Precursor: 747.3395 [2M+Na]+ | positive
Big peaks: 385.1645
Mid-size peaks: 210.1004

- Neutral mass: 362.1743
- Write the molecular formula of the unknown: C21H22N4O2
- Assigned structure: CN(Cc1cnn(-c2ccccc2)c1)C(=O)NCC1Cc2ccccc2O1
- Instrument: Bruker timsTOF Pro 2
- CE: 60 eV
- Collision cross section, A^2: 262.1
